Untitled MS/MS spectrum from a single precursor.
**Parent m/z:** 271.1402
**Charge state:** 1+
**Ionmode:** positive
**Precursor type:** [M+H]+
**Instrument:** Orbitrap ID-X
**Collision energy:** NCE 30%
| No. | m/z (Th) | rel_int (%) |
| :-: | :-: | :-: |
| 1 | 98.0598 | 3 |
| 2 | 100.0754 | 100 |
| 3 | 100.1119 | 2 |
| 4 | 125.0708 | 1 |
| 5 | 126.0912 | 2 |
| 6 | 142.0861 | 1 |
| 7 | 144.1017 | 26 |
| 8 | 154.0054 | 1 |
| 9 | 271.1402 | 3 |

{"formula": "C11H18N4O4", "name": "Morinidazole (R enantiomer)", "smiles": "Cc1ncc([N+](=O)[O-])n1CC(O)CN1CCOCC1"}
